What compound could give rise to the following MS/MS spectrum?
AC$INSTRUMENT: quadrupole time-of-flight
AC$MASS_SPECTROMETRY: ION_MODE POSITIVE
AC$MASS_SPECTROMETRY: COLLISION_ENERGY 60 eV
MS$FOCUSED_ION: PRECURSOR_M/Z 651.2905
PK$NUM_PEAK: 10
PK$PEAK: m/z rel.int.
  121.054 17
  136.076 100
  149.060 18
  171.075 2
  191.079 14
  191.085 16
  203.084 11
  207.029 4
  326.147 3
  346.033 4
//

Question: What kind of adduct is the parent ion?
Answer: [2M+H]+
Question: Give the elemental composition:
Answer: C18H19N3O3
Question: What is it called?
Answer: N-{[5-(4-ethoxyphenyl)-1,3,4-oxadiazol-2-yl]methyl}-2-methoxyaniline
Question: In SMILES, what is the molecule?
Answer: CCOc1ccc(-c2nnc(CNc3ccccc3OC)o2)cc1
